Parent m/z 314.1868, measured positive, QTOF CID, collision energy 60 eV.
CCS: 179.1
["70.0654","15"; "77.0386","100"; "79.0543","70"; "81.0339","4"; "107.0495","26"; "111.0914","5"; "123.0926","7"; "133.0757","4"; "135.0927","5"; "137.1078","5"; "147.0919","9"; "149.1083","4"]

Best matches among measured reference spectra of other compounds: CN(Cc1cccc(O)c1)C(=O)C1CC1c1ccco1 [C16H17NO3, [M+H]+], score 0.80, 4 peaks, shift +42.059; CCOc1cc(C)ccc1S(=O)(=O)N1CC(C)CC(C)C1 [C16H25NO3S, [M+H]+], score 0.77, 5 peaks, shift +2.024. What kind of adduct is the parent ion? [M+H]+. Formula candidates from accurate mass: C10H25ClFN7O (+0.7 ppm), C9H25FN7O2P (+1.2 ppm), C13H26F3N3S (-1.4 ppm), C18H23N3O2 (+1.6 ppm), C13H24ClN7 (+4.3 ppm); 26 CHNOPSFCl formulas within 10 ppm. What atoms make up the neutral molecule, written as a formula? C18H23N3O2. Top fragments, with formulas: 147.0919 C9H11N2+, 135.0927 C8H11N2+, 123.0926 C7H11N2+, 111.0914 C6H11N2+, 107.0495 C7H7O+, 79.0543 C6H7+, 77.0386 C6H5+, 70.0654 C4H8N+. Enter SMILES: Cc1nn(C)c(C)c1C1CCCN1C(=O)C1CC1c1ccco1.
